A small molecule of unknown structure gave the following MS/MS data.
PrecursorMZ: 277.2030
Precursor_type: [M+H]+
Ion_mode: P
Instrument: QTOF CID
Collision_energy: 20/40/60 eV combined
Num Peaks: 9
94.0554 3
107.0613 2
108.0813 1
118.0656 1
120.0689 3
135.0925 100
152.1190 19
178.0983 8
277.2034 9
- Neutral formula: C15H24N4O
- Give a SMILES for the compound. O=C(NCc1cn2c(n1)CCCC2)NCC1CCCC1
